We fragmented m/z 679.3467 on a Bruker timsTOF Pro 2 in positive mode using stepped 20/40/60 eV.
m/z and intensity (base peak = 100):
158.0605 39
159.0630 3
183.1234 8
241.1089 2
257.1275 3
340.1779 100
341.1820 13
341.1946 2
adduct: [2M+H]+
neutral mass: 339.1695
formula: C18H21N5O2
fragments: 340.1779 C18H22N5O2+, 183.1234 C8H15N4O+, 158.0605 C10H8NO+
smiles: COC1CC(c2nncn2C)N(C(=O)c2cc3ccc(C)cc3[nH]2)C1
name: 2-[(2S,4R)-4-methoxy-2-(4-methyl-4H-1,2,4-triazol-3-yl)pyrrolidine-1-carbonyl]-6-methyl-1H-indole
